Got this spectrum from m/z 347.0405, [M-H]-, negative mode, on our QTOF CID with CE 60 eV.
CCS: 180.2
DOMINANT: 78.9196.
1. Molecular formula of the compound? C16H17BrN2O2
2. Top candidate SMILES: Cn1cc(NC(=O)CCCc2ccccc2)cc(Br)c1=O
